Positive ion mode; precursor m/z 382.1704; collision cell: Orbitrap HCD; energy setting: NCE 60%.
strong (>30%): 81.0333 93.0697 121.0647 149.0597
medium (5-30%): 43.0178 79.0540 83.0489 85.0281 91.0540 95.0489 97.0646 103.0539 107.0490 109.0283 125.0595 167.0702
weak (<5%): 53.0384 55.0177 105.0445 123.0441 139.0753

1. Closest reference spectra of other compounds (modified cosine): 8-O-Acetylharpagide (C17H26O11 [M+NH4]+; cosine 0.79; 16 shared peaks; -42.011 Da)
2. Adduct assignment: [M+NH4]+
3. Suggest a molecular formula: C15H24O10
4. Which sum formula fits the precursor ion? C15H28NO10+
5. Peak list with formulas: 149.0597 C9H9O2+; 121.0647 C8H9O+; 109.0283 C6H5O2+; 107.0490 C7H7O+; 93.0697 C7H9+; 81.0333 C5H5O+; 79.0540 C6H7+; 43.0178 C2H3O+
6. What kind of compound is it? Prenol lipids / Terpene glycosides
7. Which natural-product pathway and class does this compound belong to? Terpenoids / Monoterpenoids
8. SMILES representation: CC1(O)CC(O)C2(O)C=COC(OC3OC(CO)C(O)C(O)C3O)C12
9. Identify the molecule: Harpagide
10. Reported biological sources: Scrophularia ningpoensis, Harpagophytum procumbens and others
